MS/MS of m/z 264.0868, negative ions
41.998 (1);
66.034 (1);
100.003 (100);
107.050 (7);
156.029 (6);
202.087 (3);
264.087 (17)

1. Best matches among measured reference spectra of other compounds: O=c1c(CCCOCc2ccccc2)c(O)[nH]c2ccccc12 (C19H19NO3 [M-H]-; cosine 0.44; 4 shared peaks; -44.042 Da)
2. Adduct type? [M-H]-
3. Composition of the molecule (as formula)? C13H15NO5
4. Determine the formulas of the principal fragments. 156.029 C6H6NO4-; 107.050 C7H7O-; 100.003 C3H2NO3-
5. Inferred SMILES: C(=O)(OCc1ccccc1)N1CCC(O)C1C(=O)O
6. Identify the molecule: 1-Cbz-3-hydroxy-pyrrolidine-2-carboxylic acid
7. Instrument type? Orbitrap ID-X
8. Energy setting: NCE 20%
